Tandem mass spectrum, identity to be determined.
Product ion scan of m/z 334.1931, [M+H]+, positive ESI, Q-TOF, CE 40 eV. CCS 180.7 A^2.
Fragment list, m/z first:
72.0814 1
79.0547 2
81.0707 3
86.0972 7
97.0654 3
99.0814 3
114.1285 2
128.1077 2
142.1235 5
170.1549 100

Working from [M+H]+: M = 334.1931 - 1.0073 = 333.1858 Da.
Candidates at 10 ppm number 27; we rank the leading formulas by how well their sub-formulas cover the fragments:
C19H28NO2P +0.2 ppm, 100%
C18H24FN3O2 +1.7 ppm, 100%
C10H23N9O4 -4.4 ppm, 100%
C21H23N3O +5.1 ppm, 100%
Fragment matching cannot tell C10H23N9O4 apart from C18H24FN3O2; the correct formula is C18H24FN3O2 (+1.7 ppm, RDBE 8).
Assigned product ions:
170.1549 C10H20NO+, loss of C8H5FN2O
142.1235 C8H16NO+, loss of C10H9FN2O
99.0814 C6H11O+, loss of C12H14FN3O
97.0654 C6H9O+, loss of C12H16FN3O
86.0972 C5H12N+, loss of C13H13FN2O2
Name: {[3-(2-fluorophenyl)-1,2,4-oxadiazol-5-yl]methyl}[(oxan-2-yl)methyl]propylamine; Formula: C18H24FN3O2; SMILES: CCCN(Cc1nc(-c2ccccc2F)no1)CC1CCCCO1
